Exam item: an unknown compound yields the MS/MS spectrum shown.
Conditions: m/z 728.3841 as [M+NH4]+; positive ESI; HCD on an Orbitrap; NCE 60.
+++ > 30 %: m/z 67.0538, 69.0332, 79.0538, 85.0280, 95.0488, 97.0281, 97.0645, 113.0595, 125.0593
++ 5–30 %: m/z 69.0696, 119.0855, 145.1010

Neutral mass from [M+NH4]+: 728.3841 - 18.0338 = 710.3503 Da.
Within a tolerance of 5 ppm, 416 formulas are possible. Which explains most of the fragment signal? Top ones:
C35H49F3N4O8 0.0 ppm, 100%
C42H56Cl2O5 -0.3 ppm, 100%
C33H46N10O8 +0.4 ppm, 100%
C36H54O14 -1.5 ppm, 100%
Fragment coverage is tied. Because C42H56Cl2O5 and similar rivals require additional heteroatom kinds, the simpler C36H54O14 is chosen (-1.5 ppm; RDBE 10).
Explained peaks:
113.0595 C6H9O2+, loss of C30H49NO12
97.0645 C6H9O+, loss of C30H49NO13
95.0488 C6H7O+, loss of C30H51NO13
85.0280 C4H5O2+, loss of C32H53NO12
79.0538 C6H7+, loss of C30H51NO14
69.0332 C4H5O+, loss of C32H53NO13
67.0538 C5H7+, loss of C31H51NO14
These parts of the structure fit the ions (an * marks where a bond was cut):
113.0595 *CC(*)C1=CC(=O)OC1
85.0280 *C1=CC(=O)OC1
Our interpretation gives Strophanthin K (C36H54O14): COC1CC(OC2CCC3(C=O)C4CCC5(C)C(C6=CC(=O)OC6)CCC5(O)C4CCC3(O)C2)OC(C)C1OC1OC(CO)C(O)C(O)C1O
Natural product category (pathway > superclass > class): Terpenoids > Steroids > Cardenolides
Where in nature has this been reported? Strophanthus kombe, Adonis tianschanica, among others
